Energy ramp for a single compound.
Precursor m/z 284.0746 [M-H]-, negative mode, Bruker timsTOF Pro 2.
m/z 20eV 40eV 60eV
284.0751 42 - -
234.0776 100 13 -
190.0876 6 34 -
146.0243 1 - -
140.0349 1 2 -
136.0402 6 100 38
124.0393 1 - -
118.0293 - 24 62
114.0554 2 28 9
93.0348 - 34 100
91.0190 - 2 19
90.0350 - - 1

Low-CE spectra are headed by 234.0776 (C12H12NO4-); high-CE spectra are headed by 93.0348 (C6H5O-).
fragments: 234.0776 C12H12NO4-, 190.0876 C11H12NO2-, 136.0402 C7H6NO2-, 118.0293 C7H4NO-, 114.0554 C5H8NO2-, 93.0348 C6H5O-, 91.0190 C6H3O-
formula: C13H13F2NO4
smiles: O=C(NCC1(C(=O)O)CC1)c1ccccc1OC(F)F
